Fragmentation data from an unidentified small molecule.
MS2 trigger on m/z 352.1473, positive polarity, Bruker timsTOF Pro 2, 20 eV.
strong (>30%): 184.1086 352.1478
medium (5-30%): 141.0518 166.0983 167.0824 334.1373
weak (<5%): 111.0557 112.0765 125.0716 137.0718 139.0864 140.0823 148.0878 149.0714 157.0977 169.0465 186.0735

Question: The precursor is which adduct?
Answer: [M+H]+
Question: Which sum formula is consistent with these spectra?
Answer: C17H19F2N3O3
Question: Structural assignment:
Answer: Cn1cc(OC2COCC2NC(=O)CCc2cccc(F)c2F)cn1
